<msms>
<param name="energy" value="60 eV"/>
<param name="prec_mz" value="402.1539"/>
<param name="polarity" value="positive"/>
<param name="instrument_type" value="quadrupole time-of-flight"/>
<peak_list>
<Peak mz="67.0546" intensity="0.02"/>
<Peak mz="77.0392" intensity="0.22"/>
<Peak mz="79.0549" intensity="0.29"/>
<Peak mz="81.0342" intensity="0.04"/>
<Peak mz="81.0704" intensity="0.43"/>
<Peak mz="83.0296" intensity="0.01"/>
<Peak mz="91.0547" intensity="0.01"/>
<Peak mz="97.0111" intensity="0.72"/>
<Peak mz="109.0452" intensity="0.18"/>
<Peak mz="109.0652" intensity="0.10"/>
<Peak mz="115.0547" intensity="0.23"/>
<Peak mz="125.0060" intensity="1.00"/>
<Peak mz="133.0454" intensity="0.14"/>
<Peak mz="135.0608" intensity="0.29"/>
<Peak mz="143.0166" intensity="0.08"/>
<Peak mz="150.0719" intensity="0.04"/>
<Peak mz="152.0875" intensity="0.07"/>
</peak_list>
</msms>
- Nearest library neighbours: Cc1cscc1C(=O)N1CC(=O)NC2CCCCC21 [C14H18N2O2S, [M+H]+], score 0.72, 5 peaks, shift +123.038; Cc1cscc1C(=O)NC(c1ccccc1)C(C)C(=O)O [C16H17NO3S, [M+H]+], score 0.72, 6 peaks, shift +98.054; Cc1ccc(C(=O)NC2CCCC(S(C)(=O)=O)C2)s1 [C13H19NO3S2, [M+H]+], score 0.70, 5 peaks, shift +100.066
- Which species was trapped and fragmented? [M+H]+
- What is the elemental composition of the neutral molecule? C22H24FNO3S
- SMILES: O=C(NC1CC1c1cccc(F)c1)C1(S(=O)(=O)c2ccccc2)CCCCC1
